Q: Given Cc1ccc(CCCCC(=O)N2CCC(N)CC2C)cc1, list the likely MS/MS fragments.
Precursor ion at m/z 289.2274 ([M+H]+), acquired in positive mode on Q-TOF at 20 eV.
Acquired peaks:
LARGE, over 30% at m/z 98.097 [C6H12N+], 115.124 [C6H15N2+], 289.227 [C18H29N2O+].
MEDIUM, 5 to 30% at m/z 131.086 [C10H11+], 175.112 [C12H15O+], 272.202 [C18H26NO+].
Collision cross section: 169.9
